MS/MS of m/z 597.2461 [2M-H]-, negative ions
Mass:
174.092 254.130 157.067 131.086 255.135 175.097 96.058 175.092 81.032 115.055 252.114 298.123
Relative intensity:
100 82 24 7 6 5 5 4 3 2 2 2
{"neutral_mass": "299.1270", "formula": "C16H17N3O3", "fragments": "254.130 C15H16N3O-; 174.092 C11H12NO-; 157.067 C11H9O-", "smiles": "Cc1ccccc1C1CC1C(=O)Nc1ccn(CC(=O)O)n1", "instrument": "Bruker timsTOF Pro 2", "collision_energy": "60 eV", "ccs": "244.3"}
